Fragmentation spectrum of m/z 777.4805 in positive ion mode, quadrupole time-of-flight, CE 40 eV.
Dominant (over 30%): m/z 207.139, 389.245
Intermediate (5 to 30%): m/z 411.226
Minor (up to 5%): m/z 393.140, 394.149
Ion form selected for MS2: [2M+H]+
MolecularFormula: C22H32N2O4
What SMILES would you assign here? CCOc1ccc(C(C)(C)C(=O)NC2CCC(=O)NC23CCC3)cc1OCC
Compound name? 2-(3,4-diethoxyphenyl)-2-methyl-N-{6-oxo-5-azaspiro[3.5]nonan-9-yl}propanamide
